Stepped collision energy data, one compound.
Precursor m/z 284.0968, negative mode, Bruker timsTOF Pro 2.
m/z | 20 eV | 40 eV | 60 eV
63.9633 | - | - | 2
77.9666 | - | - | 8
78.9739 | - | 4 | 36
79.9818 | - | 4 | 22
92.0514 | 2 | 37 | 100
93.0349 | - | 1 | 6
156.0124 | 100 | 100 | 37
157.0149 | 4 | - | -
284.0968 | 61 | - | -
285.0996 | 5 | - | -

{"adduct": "[M-H]-", "fragments": "156.0124 C6H6NO2S-, 79.9818 H2NO2S-, 78.9739 HNO2S-", "formula": "C13H19NO4S", "smiles": "CC(C)(C)C(CC(=O)O)NS(=O)(=O)c1ccccc1"}
